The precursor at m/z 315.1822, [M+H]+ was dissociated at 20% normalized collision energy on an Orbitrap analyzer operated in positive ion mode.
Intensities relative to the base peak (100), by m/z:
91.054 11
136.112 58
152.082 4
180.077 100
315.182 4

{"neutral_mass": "314.1743", "precursor_ion": "C17H23N4O2+", "fragments": "180.077 C8H10N3O2+; 152.082 C7H10N3O+; 136.112 C9H14N+; 91.054 C7H7+", "diagnostic_ions": "91.054 = benzyl/tropylium", "formula": "C17H22N4O2", "rdbe": "9", "groups": "amide; benzene ring; pyrimidine", "smiles": "CCc1cc(=O)n(CC(=O)N(CC)Cc2ccccc2)c(N)n1"}
